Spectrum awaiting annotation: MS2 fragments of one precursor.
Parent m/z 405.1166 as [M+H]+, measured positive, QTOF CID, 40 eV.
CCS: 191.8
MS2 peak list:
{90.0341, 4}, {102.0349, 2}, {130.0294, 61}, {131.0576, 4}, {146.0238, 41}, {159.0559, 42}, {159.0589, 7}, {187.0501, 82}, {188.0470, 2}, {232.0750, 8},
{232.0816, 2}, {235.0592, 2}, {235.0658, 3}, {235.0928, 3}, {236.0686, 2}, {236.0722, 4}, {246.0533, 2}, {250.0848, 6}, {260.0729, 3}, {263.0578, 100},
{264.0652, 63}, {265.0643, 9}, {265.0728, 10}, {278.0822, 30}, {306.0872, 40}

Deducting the [M+H]+ adduct from the precursor gives 405.1166 - 1.0073 = 404.1093 Da.
202 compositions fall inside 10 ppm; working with C19H15F3N4O3 (-0.7 ppm; RDBE 13).
Sub-formulas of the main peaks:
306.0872 C17H12N3O3+, loss of C2H4F3N
187.0501 C10H7N2O2+, loss of C9H9F3N2O
146.0238 C8H4NO2+, loss of C11H12F3N3O
90.0341 C6H4N+, loss of C13H12F3N3O3
Pretty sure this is Cn1nc(C(=O)Nc2ccccc2C(=O)NCC(F)(F)F)c2ccccc2c1=O - formula checks out as C19H15F3N4O3.
